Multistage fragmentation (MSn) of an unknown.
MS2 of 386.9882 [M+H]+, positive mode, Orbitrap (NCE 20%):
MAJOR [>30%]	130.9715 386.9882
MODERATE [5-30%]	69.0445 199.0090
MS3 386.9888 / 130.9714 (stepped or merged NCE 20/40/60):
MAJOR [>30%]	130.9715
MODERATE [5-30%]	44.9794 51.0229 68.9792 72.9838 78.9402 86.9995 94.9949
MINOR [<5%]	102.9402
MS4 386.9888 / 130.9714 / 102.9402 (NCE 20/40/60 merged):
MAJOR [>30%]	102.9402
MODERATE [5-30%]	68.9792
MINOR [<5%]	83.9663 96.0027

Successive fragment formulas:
C16H14Cl3N2OS+, minus C11H10Cl2N2O gives C5H4ClS+, minus C2H4 gives C3ClS+
Formula	C16H13Cl3N2OS
Smiles	Clc1ccc(C(Cn2ccnc2)OCc2ccsc2Cl)c(Cl)c1
Name	Tioconazole
